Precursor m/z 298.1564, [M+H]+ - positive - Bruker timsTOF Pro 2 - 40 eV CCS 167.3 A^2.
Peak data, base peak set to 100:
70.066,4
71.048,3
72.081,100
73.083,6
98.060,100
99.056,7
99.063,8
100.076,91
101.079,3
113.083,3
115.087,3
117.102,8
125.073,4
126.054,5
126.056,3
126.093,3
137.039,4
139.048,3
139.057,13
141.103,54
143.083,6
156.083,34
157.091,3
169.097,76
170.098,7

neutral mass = 297.1489
precursor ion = C14H21FN3O3+
fragments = 100.076 C5H10NO+; 98.060 C5H8NO+; 72.081 C4H10N+
formula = C14H20FN3O3
rdbe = 6
groups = amide, urea, benzene ring, aryl fluoride
smiles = CC(C)(CNC(=O)NCCOc1cccc(F)c1)C(N)=O
